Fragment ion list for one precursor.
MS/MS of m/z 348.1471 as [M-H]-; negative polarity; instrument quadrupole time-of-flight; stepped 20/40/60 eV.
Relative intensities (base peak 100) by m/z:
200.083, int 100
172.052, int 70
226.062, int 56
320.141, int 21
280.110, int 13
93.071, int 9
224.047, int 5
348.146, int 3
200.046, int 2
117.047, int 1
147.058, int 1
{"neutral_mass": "349.1539", "precursor_ion": "C19H18N5O2-", "fragments": "320.141 C19H18N3O2-; 280.110 C16H14N3O2-; 226.062 C12H8N3O2-; 200.083 C11H10N3O-; 172.052 C9H6N3O-", "neutral_losses": "N2 (nitrogen) to 320.141", "formula": "C19H19N5O2", "rdbe": "13", "groups": "amide, benzene ring, pyrimidine, alkyne", "name": "3-[3-(but-3-yn-1-yl)-3H-diazirin-3-yl]-N-{9-oxo-1H,2H,3H,9H-pyrrolo[2,1-b]quinazolin-7-yl}propanamide", "smiles": "C#CCCC1(CCC(=O)Nc2ccc3nc4n(c(=O)c3c2)CCC4)N=N1"}
